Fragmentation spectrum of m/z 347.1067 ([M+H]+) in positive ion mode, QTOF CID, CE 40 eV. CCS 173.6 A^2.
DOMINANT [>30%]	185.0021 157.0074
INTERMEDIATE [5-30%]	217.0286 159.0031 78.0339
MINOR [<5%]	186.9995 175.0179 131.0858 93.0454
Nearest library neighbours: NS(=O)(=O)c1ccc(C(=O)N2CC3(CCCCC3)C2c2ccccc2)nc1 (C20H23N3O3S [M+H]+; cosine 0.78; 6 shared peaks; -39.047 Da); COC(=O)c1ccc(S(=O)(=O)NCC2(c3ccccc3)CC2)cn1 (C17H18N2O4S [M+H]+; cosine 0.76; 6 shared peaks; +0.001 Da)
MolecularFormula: C17H18N2O4S
Major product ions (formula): 185.0021 C6H5N2O3S+, 157.0074 C5H5N2O2S+, 78.0339 C5H4N+
Propose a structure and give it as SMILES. COC(=O)c1ccc(S(=O)(=O)NC2(c3ccccc3)CCC2)cn1
